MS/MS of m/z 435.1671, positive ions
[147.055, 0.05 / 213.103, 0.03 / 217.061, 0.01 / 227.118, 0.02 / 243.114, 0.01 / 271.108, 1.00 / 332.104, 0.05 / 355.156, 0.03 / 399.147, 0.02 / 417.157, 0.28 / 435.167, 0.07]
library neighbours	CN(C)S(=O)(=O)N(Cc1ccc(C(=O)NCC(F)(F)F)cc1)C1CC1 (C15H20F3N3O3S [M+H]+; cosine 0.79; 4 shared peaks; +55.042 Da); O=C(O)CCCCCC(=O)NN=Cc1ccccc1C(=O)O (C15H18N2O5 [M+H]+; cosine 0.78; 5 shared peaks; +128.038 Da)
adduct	[M+H]+
candidate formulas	C17H27ClF4N2O4 (+0.6 ppm), C16H27F4N2O5P (+1.0 ppm), C22H28FN2O2PS (+1.2 ppm), C23H22N4O5 (+1.9 ppm); 100 CHNOPSFCl formulas within 5 ppm
formula	C23H22N4O5
fragments	417.157 C23H21N4O4+, 332.104 C19H14N3O3+, 271.108 C15H15N2O3+, 213.103 C13H13N2O+, 147.055 C8H7N2O+
neutral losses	H2O (water) to 417.157
rdbe	15
class	Organoheterocyclic compounds > Diazanaphthalenes > Benzodiazines
name	Tryptoquivaline Q
smiles	CC1(C)NC2N(C1=O)c1ccccc1C2(O)CC(C(=O)O)n1cnc2ccccc2c1=O
instrument	Orbitrap ID-X
collision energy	NCE 15
